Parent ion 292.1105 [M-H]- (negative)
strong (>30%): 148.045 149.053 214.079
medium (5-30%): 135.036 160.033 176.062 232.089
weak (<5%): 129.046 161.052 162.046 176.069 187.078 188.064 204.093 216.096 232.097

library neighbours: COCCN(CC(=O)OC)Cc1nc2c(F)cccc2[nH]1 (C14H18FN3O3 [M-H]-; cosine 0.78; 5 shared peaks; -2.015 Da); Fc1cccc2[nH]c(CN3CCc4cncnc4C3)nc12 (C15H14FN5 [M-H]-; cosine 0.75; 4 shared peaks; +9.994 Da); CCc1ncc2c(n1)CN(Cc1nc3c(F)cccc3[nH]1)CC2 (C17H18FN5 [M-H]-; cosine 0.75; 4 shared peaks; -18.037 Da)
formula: C14H16FN3O3
fragments: 232.089 C12H11FN3O-, 214.079 C12H9FN3-, 188.064 C10H7FN3-, 176.062 C9H7FN3-, 160.033 C8H3FN3-, 149.053 C8H6FN2-, 148.045 C8H5FN2-, 135.036 C7H4FN2-
smiles: COC(=O)C1CC(O)CN1Cc1nc2c(F)cccc2[nH]1
instrument: Bruker timsTOF Pro 2
collision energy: 40 eV
ccs: 167.0
